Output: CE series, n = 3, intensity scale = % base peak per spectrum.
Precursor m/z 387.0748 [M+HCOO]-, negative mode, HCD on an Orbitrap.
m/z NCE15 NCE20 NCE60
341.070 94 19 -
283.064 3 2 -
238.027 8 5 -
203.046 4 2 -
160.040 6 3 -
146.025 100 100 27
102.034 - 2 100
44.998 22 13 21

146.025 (C8H4NO2-) dominates at low energy and 102.034 (C7H4N-) at high energy.
Label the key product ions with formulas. 341.070 C18H14ClN2O3-, 146.025 C8H4NO2-, 102.034 C7H4N-, 44.998 CHO2-. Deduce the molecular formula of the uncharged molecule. C18H15ClN2O3. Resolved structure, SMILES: N#Cc1ccc(C(=O)OCC(=O)NCCc2ccc(Cl)cc2)cc1.
